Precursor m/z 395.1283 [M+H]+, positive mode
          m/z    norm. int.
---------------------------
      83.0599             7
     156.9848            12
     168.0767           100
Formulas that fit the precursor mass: C15H23FN2O7S (+0.1 ppm), C18H20ClFN4O3 (+0.6 ppm), C13H24Cl2N8S (-2.9 ppm); 87 CHNOPSFCl formulas within 5 ppm
Suggest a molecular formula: C18H20ClFN4O3
Structure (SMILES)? Cn1cc(N2CCC(NC(=O)c3cc(F)cc(Cl)c3)CC2)c(=O)n(C)c1=O
Instrument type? Orbitrap ID-X
CE: NCE 60
